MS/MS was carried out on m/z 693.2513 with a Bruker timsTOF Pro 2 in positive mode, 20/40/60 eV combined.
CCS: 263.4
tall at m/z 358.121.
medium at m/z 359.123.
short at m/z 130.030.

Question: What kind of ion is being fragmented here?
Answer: [2M+Na]+
Question: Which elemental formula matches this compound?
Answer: C16H21N3O3S
Question: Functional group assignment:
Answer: amide, benzene ring, alkyne
Question: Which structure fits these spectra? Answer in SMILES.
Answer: C#CCCCC(=O)Nc1ccc(C(=O)N=S(C)(=O)N(C)C)cc1
Question: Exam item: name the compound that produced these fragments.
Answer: N-[(dimethylamino)(methyl)oxo-lambda6-sulfanylidene]-4-(hex-5-ynamido)benzamide
